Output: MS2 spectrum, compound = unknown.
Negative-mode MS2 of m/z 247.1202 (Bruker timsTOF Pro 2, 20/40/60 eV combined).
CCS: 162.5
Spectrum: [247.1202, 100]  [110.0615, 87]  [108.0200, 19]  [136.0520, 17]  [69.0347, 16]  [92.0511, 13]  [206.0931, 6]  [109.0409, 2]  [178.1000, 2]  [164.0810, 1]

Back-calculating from [M-H]-, 247.1202 + 1.0073 yields a neutral mass of 248.1275 Da.
Candidates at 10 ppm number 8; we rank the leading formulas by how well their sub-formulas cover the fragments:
C12H16N4O2 +0.6 ppm, 100%
C7H17ClN8 +4.1 ppm, 99%
C10H21N2O3P -6.1 ppm, 99%
C11H21ClN2O2 -6.8 ppm, 78%
Taking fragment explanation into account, C12H16N4O2 ranks highest (+0.6 ppm; RDBE 7).
Fragment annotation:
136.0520 C6H6N3O-, loss of C6H9NO
110.0615 C6H8NO-, loss of C6H7N3O
108.0200 C4H2N3O-, loss of C8H13NO
92.0511 C6H6N-, loss of C6H9N3O2
Each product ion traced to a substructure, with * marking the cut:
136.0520 *C(=O)Nc1cnn(CC)c1
110.0615 *Cc1c(C)noc1C
108.0200 *C(=O)Nc1cnn(*)c1
Pretty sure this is 2-(3,5-dimethyl-1,2-oxazol-4-yl)-N-(1-ethyl-1H-pyrazol-4-yl)acetamide, C12H16N4O2, SMILES CCn1cc(NC(=O)Cc2c(C)noc2C)cn1.
